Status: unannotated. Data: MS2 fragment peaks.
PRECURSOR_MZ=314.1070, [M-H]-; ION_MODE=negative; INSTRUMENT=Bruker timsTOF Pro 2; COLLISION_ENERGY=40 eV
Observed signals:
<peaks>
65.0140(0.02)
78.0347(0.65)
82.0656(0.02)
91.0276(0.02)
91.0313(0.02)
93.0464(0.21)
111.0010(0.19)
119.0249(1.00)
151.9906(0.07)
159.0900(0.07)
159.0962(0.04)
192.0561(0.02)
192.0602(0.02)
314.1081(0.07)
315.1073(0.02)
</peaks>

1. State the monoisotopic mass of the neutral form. 315.1138
2. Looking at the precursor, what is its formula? C17H17ClN3O-
3. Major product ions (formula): 119.0249 C6H3N2O-, 93.0464 C5H5N2-, 78.0347 C5H4N-
4. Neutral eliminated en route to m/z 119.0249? C11H14ClN
5. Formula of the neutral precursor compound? C17H18ClN3O
6. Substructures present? urea; benzene ring; pyridine; piperidine; aryl chloride
7. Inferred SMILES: C1CCCN(C(=O)Nc2ccncc2)C1c1cccc(Cl)c1
